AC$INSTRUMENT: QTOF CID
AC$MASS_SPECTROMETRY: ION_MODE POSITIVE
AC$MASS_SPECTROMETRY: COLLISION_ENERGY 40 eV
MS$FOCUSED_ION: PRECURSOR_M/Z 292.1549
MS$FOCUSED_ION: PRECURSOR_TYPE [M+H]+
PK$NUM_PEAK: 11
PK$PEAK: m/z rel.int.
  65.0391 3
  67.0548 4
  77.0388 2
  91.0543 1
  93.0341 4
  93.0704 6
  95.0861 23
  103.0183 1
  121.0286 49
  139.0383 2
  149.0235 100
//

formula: C16H21NO4
smiles: COC1C(C)C(NC(=O)c2cccc(C(=O)O)c2)C1(C)C
